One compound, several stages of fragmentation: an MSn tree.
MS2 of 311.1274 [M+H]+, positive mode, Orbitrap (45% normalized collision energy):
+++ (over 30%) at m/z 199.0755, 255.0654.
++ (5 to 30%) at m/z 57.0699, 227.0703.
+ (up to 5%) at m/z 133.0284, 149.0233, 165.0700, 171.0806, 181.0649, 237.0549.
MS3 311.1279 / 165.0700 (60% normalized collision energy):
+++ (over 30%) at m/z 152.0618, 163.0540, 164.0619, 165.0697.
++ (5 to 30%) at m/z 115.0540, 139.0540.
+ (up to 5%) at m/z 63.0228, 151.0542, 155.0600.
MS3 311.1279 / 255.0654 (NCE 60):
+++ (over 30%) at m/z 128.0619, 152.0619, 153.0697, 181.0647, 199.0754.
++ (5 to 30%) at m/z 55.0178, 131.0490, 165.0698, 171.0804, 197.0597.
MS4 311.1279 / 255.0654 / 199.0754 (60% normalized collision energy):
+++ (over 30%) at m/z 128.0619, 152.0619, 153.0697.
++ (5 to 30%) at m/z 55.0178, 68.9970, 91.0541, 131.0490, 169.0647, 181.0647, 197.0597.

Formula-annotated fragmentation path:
C19H19O4+, minus C4H8 gives C15H11O4+, minus C2O2 gives C13H11O2+
1. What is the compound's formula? C19H18O4
2. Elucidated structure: CCCCOc1ccc(-c2cc3ccc(O)cc3oc2=O)cc1
